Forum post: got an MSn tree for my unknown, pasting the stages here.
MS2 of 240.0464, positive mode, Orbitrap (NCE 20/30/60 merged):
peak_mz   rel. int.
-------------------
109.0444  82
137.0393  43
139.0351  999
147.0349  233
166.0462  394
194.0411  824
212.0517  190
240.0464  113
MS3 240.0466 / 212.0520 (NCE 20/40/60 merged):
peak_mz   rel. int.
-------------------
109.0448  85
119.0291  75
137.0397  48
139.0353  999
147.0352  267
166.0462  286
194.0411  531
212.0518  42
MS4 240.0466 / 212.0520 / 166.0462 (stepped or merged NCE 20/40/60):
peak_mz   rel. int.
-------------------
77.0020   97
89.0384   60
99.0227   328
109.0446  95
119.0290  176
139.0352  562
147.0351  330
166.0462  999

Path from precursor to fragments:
C11H8F2NO3+, minus CO gives C10H8F2NO2+, minus CH2O2 gives C9H6F2N+
Ionized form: [M+H]+
Predicted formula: C11H7F2NO3
Chemical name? 2-[2-(3,4-difluorophenyl)-1,3-oxazol-4-yl]acetic acid
Top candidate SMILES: O=C(O)Cc1coc(-c2ccc(F)c(F)c2)n1
